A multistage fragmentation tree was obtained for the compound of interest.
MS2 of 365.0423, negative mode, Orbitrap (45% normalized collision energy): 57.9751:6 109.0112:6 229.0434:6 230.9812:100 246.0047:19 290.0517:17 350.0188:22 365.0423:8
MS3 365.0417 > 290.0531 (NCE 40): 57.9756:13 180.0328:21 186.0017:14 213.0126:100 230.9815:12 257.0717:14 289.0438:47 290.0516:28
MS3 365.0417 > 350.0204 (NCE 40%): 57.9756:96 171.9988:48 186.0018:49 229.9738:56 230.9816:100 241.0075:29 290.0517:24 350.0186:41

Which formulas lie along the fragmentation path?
C19H13N2O2S2- -(CH3)-> C18H10N2O2S2-
Question: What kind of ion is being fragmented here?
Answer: [M-H]-
Question: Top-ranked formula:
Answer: C19H14N2O2S2
Question: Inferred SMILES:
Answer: COc1ccc(-c2csc3[nH]c(=S)n(-c4ccccc4)c(=O)c23)cc1
